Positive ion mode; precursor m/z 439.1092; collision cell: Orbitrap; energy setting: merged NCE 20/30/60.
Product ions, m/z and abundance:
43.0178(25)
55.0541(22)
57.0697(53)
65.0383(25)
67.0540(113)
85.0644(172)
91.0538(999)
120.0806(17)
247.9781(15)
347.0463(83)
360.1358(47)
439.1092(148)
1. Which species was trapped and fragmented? [M+H]+
2. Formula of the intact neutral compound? C20H23ClN2O5S
3. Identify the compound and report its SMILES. S(=O)(=O)(NCc1ccccc1)c1ccc(OCC(=O)NCC2CCCO2)c(Cl)c1
